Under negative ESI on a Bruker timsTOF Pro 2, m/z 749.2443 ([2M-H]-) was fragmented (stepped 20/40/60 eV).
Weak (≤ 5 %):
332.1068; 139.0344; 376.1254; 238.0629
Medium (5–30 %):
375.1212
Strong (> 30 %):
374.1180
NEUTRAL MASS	375.1253
PRECURSOR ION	C36H41N6O8S2-
FRAGMENTS	374.1180 C18H20N3O4S-
FORMULA	C18H21N3O4S
RDBE	10
GROUPS	amide, methoxy, benzene ring, thiazole
SMILES	COc1ccc(CN(C(=O)c2csc(NC(C)=O)n2)C2CC2)c(OC)c1
